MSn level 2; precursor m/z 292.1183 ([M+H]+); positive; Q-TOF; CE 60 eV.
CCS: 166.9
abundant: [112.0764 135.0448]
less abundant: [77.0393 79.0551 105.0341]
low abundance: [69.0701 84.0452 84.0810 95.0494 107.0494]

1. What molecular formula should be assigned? C15H17NO5
2. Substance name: (1R,3S)-3-[2-(1,3-dioxaindan-5-yl)acetamido]cyclopentane-1-carboxylic acid
3. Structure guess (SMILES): O=C(Cc1ccc2c(c1)OCO2)NC1CCC(C(=O)O)C1
